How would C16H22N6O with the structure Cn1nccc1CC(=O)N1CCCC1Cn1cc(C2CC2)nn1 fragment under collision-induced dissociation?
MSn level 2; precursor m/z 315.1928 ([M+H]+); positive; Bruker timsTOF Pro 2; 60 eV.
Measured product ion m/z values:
strong (>30%): 95.0614 [C5H7N2+] 84.0819 [C5H10N+]
medium (5-30%): 206.1299 [C11H16N3O+] 123.0566 [C6H7N2O+]
weak (<5%): 82.0667 [C5H8N+]
CCS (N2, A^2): 165.6
